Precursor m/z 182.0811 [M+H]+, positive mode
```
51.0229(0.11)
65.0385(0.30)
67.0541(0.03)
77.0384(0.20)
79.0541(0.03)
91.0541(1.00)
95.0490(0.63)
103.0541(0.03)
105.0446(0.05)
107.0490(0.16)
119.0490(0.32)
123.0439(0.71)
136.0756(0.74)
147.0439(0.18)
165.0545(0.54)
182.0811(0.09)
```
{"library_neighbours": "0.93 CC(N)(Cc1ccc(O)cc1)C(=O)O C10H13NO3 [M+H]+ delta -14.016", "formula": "C9H11NO3", "fragments": "165.0545 C9H9O3+, 147.0439 C9H7O2+, 136.0756 C8H10NO+, 119.0490 C8H7O+, 95.0490 C6H7O+, 91.0541 C7H7+, 77.0384 C6H5+, 65.0385 C5H5+", "neutral_losses": "H3N (ammonia) to 165.0545, CH2O2 (formic acid (or H2O + CO)) to 136.0756", "diagnostic_ions": "136.0756 = tyrosine immonium, 107.0490 = hydroxybenzyl, 91.0541 = benzyl/tropylium, 77.0384 = phenyl", "smiles": "NC(Cc1ccc(O)cc1)C(=O)O", "name": "L-tyrosine", "reported_from": "Caenorhabditis elegans, Vicia faba, Triticum aestivum, among others", "instrument": "Orbitrap ID-X, MSn scans merged into one pseudo-MS2", "collision_energy": "stepped or merged NCE 15/20/40/60"}
